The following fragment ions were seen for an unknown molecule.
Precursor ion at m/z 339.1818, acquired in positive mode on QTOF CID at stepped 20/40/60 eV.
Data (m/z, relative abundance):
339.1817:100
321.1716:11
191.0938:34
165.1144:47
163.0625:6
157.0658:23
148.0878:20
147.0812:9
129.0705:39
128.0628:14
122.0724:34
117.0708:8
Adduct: [M+H]+
Precursor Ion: C19H23N4O2+
Formula: C19H22N4O2
Rdbe: 11
Groups: amide, alcohol, aniline nitrogen, benzene ring, piperazine
Smiles: O=C(N1CCN(c2cccnn2)CC1)C1(O)CCc2ccccc2C1
Name: 2-[4-(pyridazin-3-yl)piperazine-1-carbonyl]-1,2,3,4-tetrahydronaphthalen-2-ol
